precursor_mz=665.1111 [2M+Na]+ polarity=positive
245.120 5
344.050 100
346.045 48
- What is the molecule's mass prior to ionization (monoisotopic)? 321.0606
- Molecular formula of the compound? C14H15N3O2S2
- Give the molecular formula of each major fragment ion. 344.050 C14H15N3NaO2S2+
- Instrument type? Bruker timsTOF Pro 2
- Which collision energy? 20/40 eV combined
- CCS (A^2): 232.4
